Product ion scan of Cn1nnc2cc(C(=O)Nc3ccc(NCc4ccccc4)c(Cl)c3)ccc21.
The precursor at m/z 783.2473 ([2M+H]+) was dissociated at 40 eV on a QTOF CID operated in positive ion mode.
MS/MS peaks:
> 392.1271[100]
> 91.0546[24]
> 160.0498[8]
